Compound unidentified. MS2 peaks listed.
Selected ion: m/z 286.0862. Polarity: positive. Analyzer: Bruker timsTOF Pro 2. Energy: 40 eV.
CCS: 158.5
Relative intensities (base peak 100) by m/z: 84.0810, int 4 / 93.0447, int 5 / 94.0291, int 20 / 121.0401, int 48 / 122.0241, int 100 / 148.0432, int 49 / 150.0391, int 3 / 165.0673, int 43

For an [M+H]+ ion, the uncharged species has mass 286.0862 - 1.0073 = 285.0789 Da.
Taking C11H15N3O4S from the 39 candidates at 10 ppm (+2.1 ppm error, RDBE 6).
Here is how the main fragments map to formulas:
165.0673 C8H9N2O2+, loss of C3H7NO2S
148.0432 C5H10NO2S+, loss of C6H6N2O2
122.0241 C6H4NO2+, loss of C5H12N2O2S
121.0401 C6H5N2O+, loss of C5H11NO3S
94.0291 C5H4NO+, loss of C6H12N2O3S
Suggested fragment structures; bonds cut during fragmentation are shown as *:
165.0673 *CCNC(=O)c1cccnc1O
148.0432 *CCN1CCCS1(=O)=O
122.0241 *C(=O)c1cccnc1O
121.0401 *NC(=O)c1cccnc1*
Best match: N-[2-(1,1-dioxo-1lambda6,2-thiazolidin-2-yl)ethyl]-2-hydroxypyridine-3-carboxamide (C11H15N3O4S), SMILES O=C(NCCN1CCCS1(=O)=O)c1cccnc1O
